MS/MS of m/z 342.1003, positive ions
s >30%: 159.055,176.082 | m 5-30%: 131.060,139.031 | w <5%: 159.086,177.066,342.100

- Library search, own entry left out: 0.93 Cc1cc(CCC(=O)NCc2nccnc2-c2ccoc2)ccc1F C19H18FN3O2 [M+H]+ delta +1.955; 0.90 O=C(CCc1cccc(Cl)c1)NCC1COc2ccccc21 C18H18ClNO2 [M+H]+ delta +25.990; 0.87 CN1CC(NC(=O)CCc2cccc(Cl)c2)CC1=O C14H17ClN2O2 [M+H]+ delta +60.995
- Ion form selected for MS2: [M+H]+
- Elemental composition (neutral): C18H16ClN3O2
- Major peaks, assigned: 176.082 C9H10N3O+; 159.055 C9H7N2O+; 139.031 C8H8Cl+; 131.060 C8H7N2+
- Deduced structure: O=C(CCc1cccc(Cl)c1)NCc1nccnc1-c1ccco1
- Instrument: Orbitrap ID-X
- CE: NCE 30%
